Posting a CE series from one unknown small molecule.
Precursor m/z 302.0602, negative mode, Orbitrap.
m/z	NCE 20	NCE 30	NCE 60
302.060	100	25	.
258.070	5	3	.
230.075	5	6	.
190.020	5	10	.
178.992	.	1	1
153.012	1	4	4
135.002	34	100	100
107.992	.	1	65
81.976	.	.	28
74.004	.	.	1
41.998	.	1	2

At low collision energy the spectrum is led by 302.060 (C14H12N3O3S-); at high energy, 135.002 (C6H3N2S-) takes over.
adduct	[M-H]-
fragments	190.020 C9H6N2OS-, 135.002 C6H3N2S-
formula	C14H13N3O3S
smiles	s1ccc2ncnc(C(=O)N3C4CCC3C(C(=O)O)C4)c12
